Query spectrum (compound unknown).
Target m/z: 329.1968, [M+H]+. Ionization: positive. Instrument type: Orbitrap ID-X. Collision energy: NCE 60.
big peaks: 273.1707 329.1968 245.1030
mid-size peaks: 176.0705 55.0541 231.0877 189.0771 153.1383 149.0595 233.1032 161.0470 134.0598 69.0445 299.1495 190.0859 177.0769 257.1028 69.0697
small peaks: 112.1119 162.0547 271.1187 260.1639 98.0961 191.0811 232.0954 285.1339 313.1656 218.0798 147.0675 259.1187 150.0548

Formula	C18H24N4O2
Smiles	CC1CCN(c2nnc(-c3ccc4c(c3)OCCO4)n2C)CC1C
